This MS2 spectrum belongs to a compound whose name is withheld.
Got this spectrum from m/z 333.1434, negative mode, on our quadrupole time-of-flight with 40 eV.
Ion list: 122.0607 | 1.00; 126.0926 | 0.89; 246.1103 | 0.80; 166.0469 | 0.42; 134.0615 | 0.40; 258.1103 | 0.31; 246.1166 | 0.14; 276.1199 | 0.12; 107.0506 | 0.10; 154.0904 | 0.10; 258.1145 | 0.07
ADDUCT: [M-H]-
NEUTRAL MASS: 334.1504
PRECURSOR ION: C15H20F3N2O3-
FRAGMENTS: 134.0615 C8H8NO-; 126.0926 C7H12NO-; 122.0607 C7H8NO-
FORMULA: C15H21F3N2O3
RDBE: 5
GROUPS: amide; pyrrolidine; trifluoromethyl
SMILES: CNC(=O)C12CCOCC1CN(C(=O)C1(C(F)(F)F)CCC1)C2
